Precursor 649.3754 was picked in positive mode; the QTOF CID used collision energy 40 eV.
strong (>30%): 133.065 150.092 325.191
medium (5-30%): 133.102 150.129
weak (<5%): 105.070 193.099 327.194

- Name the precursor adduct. [2M+H]+
- Which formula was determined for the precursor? C40H49N4O4+
- What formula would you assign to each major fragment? 325.191 C20H25N2O2+; 150.129 C10H16N+; 150.092 C9H12NO+; 133.102 C10H13+; 133.065 C9H9O+; 105.070 C8H9+
- m/z 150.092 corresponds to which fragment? C9H12NO+
- Which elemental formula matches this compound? C20H24N2O2
- How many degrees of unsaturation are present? 10
- Candidate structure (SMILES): Cc1ccccc1CC(C)NC(=O)NCC1COc2ccccc21
